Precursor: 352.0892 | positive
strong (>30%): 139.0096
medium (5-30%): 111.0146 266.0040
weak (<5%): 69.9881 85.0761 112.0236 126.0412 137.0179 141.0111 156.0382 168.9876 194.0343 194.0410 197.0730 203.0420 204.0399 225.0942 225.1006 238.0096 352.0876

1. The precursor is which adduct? [M+H]+
2. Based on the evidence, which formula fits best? C16H18ClN3O2S
3. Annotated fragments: 266.0040 C12H9ClNO2S+; 238.0096 C11H9ClNOS+; 111.0146 C5H5NS+
4. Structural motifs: amide; primary amine; benzene ring; pyrrolidine; thiazole; aryl chloride
5. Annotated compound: (3S)-1-{2-[(4-chlorophenoxy)methyl]-4-methyl-1,3-thiazole-5-carbonyl}pyrrolidin-3-amine
6. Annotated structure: Cc1nc(COc2ccc(Cl)cc2)sc1C(=O)N1CCC(N)C1
7. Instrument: Bruker timsTOF Pro 2
8. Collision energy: 40 eV
9. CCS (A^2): 188.6
